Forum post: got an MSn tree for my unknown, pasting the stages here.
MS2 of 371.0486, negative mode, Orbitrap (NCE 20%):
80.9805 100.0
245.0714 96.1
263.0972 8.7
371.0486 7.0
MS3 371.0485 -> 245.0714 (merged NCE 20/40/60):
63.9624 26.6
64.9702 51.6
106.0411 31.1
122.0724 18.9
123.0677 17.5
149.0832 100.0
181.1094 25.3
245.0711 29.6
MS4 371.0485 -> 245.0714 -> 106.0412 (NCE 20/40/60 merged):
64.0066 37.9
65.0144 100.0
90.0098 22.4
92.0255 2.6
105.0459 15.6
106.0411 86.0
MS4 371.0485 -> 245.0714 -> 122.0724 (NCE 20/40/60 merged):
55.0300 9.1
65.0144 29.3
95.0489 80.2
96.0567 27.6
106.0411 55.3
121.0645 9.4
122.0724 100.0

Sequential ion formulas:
C13H15N4O5S2- -(C5H2O2S)-> C8H13N4O3S- -(C3H9NO3S)-> C5H4N3-
C13H15N4O5S2- -(C5H2O2S)-> C8H13N4O3S- -(C2H5NO3S)-> C6H8N3-
Which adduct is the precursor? [M-H]-. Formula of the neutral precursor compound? C13H16N4O5S2. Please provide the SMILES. n1nn(CCOC)c2c1CN(S(=O)(=O)c1cc(C(=O)O)cs1)CC2.
